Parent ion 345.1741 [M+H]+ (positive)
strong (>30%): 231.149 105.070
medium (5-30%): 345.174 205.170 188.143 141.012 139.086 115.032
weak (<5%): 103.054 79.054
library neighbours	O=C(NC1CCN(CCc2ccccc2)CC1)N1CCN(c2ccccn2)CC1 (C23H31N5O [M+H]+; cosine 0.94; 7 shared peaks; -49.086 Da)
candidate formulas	C18H24N4OS (-0.8 ppm), C14H27ClF2N2O3 (-2.9 ppm), C11H21FN10S (+3.7 ppm), C15H31ClFO3P (-4.4 ppm), C13H19F3N8 (-4.8 ppm); 26 CHNOPSFCl formulas within 5 ppm
formula	C18H24N4OS
fragments	231.149 C14H19N2O+, 205.170 C13H21N2+, 188.143 C13H18N+, 141.012 C5H5N2OS+, 139.086 C7H11N2O+, 115.032 C4H7N2S+, 105.070 C8H9+, 79.054 C6H7+
smiles	Cc1cnc(NC(=O)NC2CCN(CCc3ccccc3)CC2)s1
instrument	Orbitrap ID-X
collision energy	NCE 15/20/60 merged
